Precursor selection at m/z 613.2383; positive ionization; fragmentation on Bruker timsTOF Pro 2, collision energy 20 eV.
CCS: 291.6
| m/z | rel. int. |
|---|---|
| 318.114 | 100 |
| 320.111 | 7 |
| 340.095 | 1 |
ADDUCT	[2M+Na]+
FORMULA	C15H21NO3S
